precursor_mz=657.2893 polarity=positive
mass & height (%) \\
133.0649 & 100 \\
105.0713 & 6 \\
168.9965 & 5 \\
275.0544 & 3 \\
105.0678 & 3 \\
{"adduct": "[2M+H]+", "formula": "C16H19F3N2O2", "precursor_ion": "C32H39F6N4O4+", "fragments": "133.0649 C9H9O+", "groups": "amide, lactam, benzene ring, trifluoromethyl", "smiles": "Cc1cccc(C)c1C(=O)N(C)C1CCN(CC(F)(F)F)C1=O", "instrument": "Bruker timsTOF Pro 2", "collision_energy": "60 eV", "ccs": "251.8"}
